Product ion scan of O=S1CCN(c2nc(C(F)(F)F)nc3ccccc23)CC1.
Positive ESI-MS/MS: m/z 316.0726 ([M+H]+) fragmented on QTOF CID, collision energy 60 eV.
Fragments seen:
102.035 43
128.050 56
129.046 79
143.061 44
155.061 100
170.072 25
193.058 73
213.064 29
